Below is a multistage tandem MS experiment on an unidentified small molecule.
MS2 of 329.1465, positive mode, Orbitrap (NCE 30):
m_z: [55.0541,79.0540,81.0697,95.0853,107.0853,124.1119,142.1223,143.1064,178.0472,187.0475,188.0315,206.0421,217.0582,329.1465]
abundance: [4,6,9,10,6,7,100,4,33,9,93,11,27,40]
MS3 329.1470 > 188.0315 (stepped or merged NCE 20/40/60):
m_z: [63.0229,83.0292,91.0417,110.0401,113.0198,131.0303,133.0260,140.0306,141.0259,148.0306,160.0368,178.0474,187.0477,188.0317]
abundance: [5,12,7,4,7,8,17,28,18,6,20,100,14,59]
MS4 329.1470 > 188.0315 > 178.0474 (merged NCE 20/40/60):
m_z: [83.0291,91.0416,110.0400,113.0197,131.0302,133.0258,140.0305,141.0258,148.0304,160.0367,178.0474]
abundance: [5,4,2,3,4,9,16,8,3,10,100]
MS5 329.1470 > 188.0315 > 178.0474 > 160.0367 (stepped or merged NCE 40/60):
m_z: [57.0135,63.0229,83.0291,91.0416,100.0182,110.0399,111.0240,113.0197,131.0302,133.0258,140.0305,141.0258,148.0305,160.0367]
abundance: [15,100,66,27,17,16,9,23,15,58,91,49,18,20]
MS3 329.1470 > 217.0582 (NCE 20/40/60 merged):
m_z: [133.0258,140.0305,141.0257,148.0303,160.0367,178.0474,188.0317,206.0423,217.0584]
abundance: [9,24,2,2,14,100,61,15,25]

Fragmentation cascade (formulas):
C16H20F3N2O2+ -(C8H15NO)-> C8H5F3NO+
C16H20F3N2O2+ -(C7H12O)-> C9H8F3N2O+
ADDUCT	[M+H]+
FORMULA	C16H19F3N2O2
SMILES	O=C(Cc1cc(C(F)(F)F)ccn1)N1CC(C2CCOCC2)C1
